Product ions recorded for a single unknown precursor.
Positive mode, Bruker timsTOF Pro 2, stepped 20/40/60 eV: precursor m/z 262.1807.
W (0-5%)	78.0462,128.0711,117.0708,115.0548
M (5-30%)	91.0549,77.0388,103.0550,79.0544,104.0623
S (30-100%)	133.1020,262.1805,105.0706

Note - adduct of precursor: [M+H]+
Deduce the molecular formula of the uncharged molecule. C16H23NO2
Structural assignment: CCCc1cccc(CN2CCC(C(=O)O)CC2)c1
Chemical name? 1-[(3-propylphenyl)methyl]piperidine-4-carboxylic acid
